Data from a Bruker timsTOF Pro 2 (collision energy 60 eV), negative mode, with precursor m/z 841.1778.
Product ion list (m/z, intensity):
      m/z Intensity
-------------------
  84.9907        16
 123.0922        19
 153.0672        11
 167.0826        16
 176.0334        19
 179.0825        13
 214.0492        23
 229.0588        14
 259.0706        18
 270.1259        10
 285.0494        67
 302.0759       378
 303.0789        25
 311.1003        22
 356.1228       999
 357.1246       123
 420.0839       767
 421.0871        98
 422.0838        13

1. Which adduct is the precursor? [2M-H]-
2. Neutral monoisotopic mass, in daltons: 421.0919
3. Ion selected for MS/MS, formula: C32H35F6N6O10S2-
4. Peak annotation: 356.1228 C16H17F3N3O3-, 302.0759 C12H11F3N3O3-, 285.0494 C12H8F3N2O3-
5. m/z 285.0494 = C12H8F3N2O3-
6. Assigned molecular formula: C16H18F3N3O5S
7. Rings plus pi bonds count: 8
8. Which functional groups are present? lactam; sulfone; urea; benzene ring; trifluoromethyl
9. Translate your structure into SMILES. O=C(NCC1CS(=O)(=O)C1)NC1CCN(c2cccc(OC(F)(F)F)c2)C1=O
